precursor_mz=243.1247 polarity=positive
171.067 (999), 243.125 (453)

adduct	[M+H]+
candidate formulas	C13H14N4O (+2.7 ppm), C9H19FO6 (+3.5 ppm), C7H16F2N4O3 (-6.7 ppm); 13 CHNOPSFCl formulas within 10 ppm
formula	C13H14N4O
precursor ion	C13H15N4O+
fragments	171.067 C9H7N4+
smiles	CC(C)(O)Cn1ncnc1-c1cccc(C#N)c1
instrument	Bruker timsTOF Pro 2
collision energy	20 eV
ccs	161.9
